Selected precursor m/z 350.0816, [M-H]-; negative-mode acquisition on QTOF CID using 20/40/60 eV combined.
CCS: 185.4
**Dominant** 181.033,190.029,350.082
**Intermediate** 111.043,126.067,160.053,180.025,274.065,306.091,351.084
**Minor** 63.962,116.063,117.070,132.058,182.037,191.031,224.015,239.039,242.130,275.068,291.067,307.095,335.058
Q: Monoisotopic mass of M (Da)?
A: 351.0889
Q: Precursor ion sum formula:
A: C15H16N3O5S-
Q: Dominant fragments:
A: 306.091 C14H16N3O3S-, 274.065 C13H12N3O2S-, 190.029 C5H8N3O3S-, 181.033 C9H9O2S-, 126.067 C5H8N3O-, 63.962 O2S-
Q: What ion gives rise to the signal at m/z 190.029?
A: C5H8N3O3S-
Q: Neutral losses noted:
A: CO2 (carbon dioxide) to 306.091
Q: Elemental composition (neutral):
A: C15H17N3O5S
Q: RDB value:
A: 9
Q: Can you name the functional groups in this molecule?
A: carboxylic acid; methoxy; aniline nitrogen; sulfonamide; benzene ring; pyrazole
Q: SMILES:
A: COc1nn(C)cc1NS(=O)(=O)c1cc(C(=O)O)cc2c1CCC2
